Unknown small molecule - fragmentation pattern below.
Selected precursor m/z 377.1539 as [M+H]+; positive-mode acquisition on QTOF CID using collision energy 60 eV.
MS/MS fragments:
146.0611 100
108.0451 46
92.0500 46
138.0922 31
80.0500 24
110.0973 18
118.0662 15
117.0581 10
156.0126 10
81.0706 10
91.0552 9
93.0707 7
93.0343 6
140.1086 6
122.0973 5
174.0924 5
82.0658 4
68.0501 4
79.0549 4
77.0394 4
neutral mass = 376.1457
precursor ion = C19H25N2O4S+
fragments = 156.0126 C6H6NO2S+, 146.0611 C9H8NO+, 138.0922 C8H12NO+, 118.0662 C8H8N+, 117.0581 C8H7N+, 110.0973 C7H12N+, 92.0500 C6H6N+, 80.0500 C5H6N+
formula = C19H24N2O4S
rdbe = 9
groups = amide; alcohol; sulfonamide; benzene ring; pyrrolidine
smiles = O=C(Nc1ccc(S(=O)(=O)N2CC3CC4CC3C2C4O)cc1)C1CCC1
